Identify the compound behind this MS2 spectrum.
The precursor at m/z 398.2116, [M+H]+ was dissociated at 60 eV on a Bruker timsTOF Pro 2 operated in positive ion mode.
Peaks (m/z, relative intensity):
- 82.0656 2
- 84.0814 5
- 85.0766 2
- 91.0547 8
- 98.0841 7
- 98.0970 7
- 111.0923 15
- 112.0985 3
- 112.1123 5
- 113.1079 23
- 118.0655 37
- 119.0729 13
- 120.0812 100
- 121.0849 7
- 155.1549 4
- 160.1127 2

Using [M+H]+, the arithmetic 398.2116 - 1.0073 gives 397.2043 Da for M.
Elemental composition C19H31N3O4S (+2.0 ppm, RDBE 6), picked from 64 formulas within 10 ppm.
My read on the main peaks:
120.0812 C8H10N+, loss of C11H22N2O4S
119.0729 C8H9N+, loss of C11H23N2O4S
118.0655 C8H8N+, loss of C11H24N2O4S
113.1079 C6H13N2+, loss of C13H19NO4S
111.0923 C6H11N2+, loss of C13H21NO4S
Fragmentation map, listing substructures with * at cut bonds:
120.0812 *CN(*)c1ccccc1C
119.0729 *CN(*)c1ccccc1C
118.0655 *CN(*)c1ccccc1C
113.1079 *CN1CCN(*)CC1C
Assigned: N-{2-[4-(2-hydroxy-2-methylpropyl)-3-methylpiperazin-1-yl]-2-oxoethyl}-N-(2-methylphenyl)methanesulfonamide / C19H31N3O4S / N1(C(=O)CN(c2ccccc2C)S(C)(=O)=O)CCN(CC(C)(C)O)C(C)C1
